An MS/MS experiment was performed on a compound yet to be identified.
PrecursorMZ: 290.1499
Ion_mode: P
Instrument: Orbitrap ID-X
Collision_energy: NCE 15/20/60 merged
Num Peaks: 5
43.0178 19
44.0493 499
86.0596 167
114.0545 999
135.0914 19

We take [M+H]+, so the intact neutral weighs 290.1499 - 1.0073 = 289.1426 Da.
Considering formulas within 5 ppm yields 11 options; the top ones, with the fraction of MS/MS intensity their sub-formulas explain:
C15H19N3O3 -0.1 ppm, 100%
C8H19N9OS -2.4 ppm, 41%
C10H20ClN7O +2.9 ppm, 41%
C9H20N7O2P +3.5 ppm, 100%
C12H20FN3O4 -4.0 ppm, 100%
Tied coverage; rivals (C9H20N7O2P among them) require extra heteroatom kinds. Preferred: C15H19N3O3, -0.1 ppm, RDBE 8.
The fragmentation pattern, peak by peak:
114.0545 C5H8NO2+, loss of C10H12N2O
86.0596 C4H8NO+, loss of C11H12N2O2
44.0493 C2H6N+, loss of C13H14N2O3
Substructures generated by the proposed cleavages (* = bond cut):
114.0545 *C(=O)CN(C)C(C)=O
86.0596 *CN(C)C(C)=O
So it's CC(=O)N(C)CC(=O)N1c2ccccc2NC(=O)CC1C, which fits C15H19N3O3.
